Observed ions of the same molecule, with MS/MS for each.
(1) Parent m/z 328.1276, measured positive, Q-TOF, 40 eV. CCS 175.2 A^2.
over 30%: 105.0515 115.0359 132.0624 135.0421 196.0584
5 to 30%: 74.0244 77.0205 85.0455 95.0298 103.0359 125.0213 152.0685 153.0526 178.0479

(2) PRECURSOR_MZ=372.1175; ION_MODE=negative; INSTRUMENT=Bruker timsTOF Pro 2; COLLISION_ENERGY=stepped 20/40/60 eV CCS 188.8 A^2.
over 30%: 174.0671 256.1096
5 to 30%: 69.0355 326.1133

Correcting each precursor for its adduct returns 327.1203 from 328.1276 as [M+H]+; 327.1193 from 372.1175 as [M+HCOO]-.
{"formula": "C15H16F3N3O2", "fragments": "from the [M+H]+ precursor, 135.0421 C6H6F3+; 132.0624 C6H8F2N+; 125.0213 C4H4F3O+; 115.0359 C6H5F2+; 105.0515 C5H7F2+", "smiles": "n1c(-c2ccc(C)cc2)noc1N1CCC(O)(C(F)(F)F)CC1"}
